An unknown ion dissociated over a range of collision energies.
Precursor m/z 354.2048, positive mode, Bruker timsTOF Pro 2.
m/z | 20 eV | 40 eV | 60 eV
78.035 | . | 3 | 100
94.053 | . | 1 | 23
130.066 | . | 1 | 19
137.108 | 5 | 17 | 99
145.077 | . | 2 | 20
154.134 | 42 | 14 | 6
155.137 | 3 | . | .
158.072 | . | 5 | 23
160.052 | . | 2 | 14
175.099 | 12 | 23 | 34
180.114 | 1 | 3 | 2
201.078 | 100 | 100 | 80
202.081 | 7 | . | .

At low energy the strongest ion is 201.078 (C10H9N4O+), but at high energy 78.035 (C5H4N+) outgrows it.
1. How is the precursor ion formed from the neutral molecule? [M+H]+
2. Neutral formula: C18H23N7O
3. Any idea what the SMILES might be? C(Cc1c(C)nn(C)c1C)NC(=O)Nc1cc(C)nn1-c1ccccn1
4. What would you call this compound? 3-[3-methyl-1-(pyridin-2-yl)-1H-pyrazol-5-yl]-1-[2-(1,3,5-trimethyl-1H-pyrazol-4-yl)ethyl]urea
